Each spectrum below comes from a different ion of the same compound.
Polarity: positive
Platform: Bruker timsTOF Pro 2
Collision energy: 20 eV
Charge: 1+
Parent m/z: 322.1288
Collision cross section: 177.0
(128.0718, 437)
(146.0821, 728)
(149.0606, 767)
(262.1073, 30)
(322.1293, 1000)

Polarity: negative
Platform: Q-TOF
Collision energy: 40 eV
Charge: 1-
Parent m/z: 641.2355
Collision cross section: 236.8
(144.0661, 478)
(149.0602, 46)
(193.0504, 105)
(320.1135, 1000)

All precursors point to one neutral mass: 321.1215 from 322.1288 as [M+H]+; 321.1214 from 641.2355 as [2M-H]-.
Provide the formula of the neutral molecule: C16H19NO6. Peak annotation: from the [M+H]+ precursor, 262.1073 C14H16NO4+, 149.0606 C9H9O2+, 146.0821 C6H12NO3+, 128.0718 C6H10NO2+. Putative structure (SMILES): O=C(O)CC1CN(C(=O)Cc2ccc3c(c2)OCCO3)CCO1.
